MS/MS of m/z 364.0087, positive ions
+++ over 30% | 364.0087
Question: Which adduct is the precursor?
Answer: [M+H]+
Question: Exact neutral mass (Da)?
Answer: 363.0019
Question: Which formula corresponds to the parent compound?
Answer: C15H11BrFN3O2
Question: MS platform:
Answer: Orbitrap ID-X
Question: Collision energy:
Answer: NCE 20%
